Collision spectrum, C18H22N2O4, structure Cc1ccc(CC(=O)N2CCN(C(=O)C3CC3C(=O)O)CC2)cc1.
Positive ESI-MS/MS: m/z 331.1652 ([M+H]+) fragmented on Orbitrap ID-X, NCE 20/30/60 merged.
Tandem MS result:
high [30-100%] at m/z 313.1550 [C18H21N2O3+]; 199.1078 [C9H15N2O3+]; 181.0974 [C9H13N2O2+]; 105.0697 [C8H9+].
mid [5-30%] at m/z 331.1656 [C18H23N2O4+]; 202.1229 [C13H16NO+]; 156.0656 [C7H10NO3+]; 138.0550 [C7H8NO2+]; 113.0232 [C5H5O3+]; 95.0125 [C5H3O2+]; 87.0915 [C4H11N2+]; 79.0539 [C6H7+].
low [0-5%] at m/z 110.0598 [C6H8NO+]; 85.0757 [C4H9N2+]; 85.0281 [C4H5O2+]; 70.0649 [C4H8N+].
